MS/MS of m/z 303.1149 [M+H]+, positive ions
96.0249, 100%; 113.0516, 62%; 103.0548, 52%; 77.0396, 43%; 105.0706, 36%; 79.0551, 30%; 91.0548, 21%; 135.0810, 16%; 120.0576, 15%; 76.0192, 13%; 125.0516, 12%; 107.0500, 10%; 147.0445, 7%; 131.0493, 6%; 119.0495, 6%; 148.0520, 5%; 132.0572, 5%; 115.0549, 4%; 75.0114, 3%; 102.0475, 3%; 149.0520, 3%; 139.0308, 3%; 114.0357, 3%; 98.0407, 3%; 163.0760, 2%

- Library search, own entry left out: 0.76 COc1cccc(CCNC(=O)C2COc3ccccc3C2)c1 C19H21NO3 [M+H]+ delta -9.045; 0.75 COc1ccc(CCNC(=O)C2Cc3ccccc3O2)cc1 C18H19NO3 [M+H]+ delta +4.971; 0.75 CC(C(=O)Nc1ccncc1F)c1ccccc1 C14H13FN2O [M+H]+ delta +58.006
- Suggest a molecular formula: C16H15FN2O3
- Which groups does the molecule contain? amide, methoxy, benzene ring, pyridine, aryl fluoride
- Annotation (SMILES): O(C)c1ccc2c(c1)CC(C(=O)Nc1ccc(F)cn1)CO2
- Name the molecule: N-(5-fluoropyridin-2-yl)-6-methoxy-3,4-dihydro-2H-1-benzopyran-3-carboxamide
- MS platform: Bruker timsTOF Pro 2
- Collision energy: 60 eV
- Collision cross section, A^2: 168.3
